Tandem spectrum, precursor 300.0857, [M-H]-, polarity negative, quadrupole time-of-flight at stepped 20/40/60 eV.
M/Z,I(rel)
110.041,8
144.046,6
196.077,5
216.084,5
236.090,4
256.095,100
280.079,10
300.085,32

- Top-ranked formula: C14H14F3NO3
- What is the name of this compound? 3-(4,4-difluorocyclohexaneamido)-4-fluorobenzoic acid
- Top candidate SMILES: O=C(O)c1ccc(F)c(NC(=O)C2CCC(F)(F)CC2)c1
